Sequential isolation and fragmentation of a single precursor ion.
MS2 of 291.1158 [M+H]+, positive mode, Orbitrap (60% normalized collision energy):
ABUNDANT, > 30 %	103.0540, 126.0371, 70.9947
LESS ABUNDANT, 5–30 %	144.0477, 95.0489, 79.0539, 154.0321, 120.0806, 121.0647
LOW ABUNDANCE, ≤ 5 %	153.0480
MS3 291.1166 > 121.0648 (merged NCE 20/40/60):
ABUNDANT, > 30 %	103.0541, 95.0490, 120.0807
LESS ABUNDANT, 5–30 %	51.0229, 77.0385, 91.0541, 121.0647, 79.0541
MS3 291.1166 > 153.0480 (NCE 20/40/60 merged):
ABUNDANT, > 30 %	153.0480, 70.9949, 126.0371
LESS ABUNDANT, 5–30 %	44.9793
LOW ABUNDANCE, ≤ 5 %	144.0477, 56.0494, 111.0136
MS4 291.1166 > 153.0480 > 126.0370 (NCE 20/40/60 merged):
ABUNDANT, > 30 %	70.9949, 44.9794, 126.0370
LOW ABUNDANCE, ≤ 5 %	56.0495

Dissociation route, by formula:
C15H19N2O2S+ -(C7H10N2OS)-> C8H9O+
C15H19N2O2S+ -(C8H10O2)-> C7H9N2S+ -(CHN)-> C6H8NS+
Formula: C15H18N2O2S
Smiles: CCc1nc(CC(=O)NC(CO)c2ccccc2)cs1
